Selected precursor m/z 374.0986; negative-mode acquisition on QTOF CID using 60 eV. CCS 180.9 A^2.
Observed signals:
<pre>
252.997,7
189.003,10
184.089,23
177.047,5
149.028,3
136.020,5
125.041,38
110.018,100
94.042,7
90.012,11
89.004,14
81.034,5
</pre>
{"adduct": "[M-H]-", "formula": "C18H18FN3O3S", "smiles": "COc1cc(S(=O)(=O)Nc2ccnn2Cc2cccc(C)c2)ccc1F", "name": "4-fluoro-3-methoxy-N-{1-[(3-methylphenyl)methyl]-1H-pyrazol-5-yl}benzene-1-sulfonamide"}
